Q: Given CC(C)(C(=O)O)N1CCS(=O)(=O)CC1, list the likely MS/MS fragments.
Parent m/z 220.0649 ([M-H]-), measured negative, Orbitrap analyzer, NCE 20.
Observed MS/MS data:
{220.0640, 100} = C8H14NO4S- | {176.0743, 10} = C7H14NO2S- | {156.1022, 2} = C8H14NO2- | {128.0712, 12} = C6H10NO2- | {105.0011, 3} = C3H5O2S- | {102.0555, 96} = C4H8NO2- | {84.0813, 8} = C5H10N- | {63.9619, 7} = O2S-
